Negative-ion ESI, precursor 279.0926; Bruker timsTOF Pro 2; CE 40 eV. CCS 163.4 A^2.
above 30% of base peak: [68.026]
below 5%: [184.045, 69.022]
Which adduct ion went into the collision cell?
[M-H]-
Computed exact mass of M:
280.0994
Anyone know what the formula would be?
C12H16N4O2S
Which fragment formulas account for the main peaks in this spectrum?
68.026 C2H2N3-
From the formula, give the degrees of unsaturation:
7
Can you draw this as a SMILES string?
Cc1ccc(S(=O)(=O)NCCn2cncn2)c(C)c1
